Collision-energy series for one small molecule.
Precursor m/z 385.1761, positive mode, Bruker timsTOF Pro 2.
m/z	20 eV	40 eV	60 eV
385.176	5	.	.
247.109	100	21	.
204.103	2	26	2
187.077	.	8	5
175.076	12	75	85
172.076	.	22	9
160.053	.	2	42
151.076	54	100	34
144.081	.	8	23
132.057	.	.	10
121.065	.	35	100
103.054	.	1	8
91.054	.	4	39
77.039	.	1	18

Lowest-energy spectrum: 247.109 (C13H15N2O3+) on top. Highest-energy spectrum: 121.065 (C8H9O+) on top.
Precursor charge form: [M+H]+
Q: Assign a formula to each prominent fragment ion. 247.109 C13H15N2O3+; 204.103 C12H14NO2+; 175.076 C11H11O2+; 172.076 C11H10NO+; 160.053 C10H8O2+; 151.076 C9H11O2+; 144.081 C10H10N+; 132.057 C9H8O+
What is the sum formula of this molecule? C21H24N2O5
Predicted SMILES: COc1ccc(CN2C(=O)NC3CC2(C)Oc2c(OC)cccc23)c(OC)c1
